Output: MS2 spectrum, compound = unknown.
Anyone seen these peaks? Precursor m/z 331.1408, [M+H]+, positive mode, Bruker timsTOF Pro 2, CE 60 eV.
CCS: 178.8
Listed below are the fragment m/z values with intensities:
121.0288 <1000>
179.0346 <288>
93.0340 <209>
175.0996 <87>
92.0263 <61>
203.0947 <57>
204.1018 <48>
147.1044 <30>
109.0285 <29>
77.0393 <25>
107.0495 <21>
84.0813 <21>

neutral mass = 330.1328
fragments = 204.1018 C12H14NO2+, 203.0947 C10H11N4O+, 121.0288 C7H5O2+, 93.0340 C6H5O+, 92.0263 C4H2N3+
diagnostic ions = 77.0393 = phenyl
formula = C16H18N4O4
rdbe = 10
smiles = O=C(O)COc1ccc(C(=O)N2CCCC2Cn2cncn2)cc1
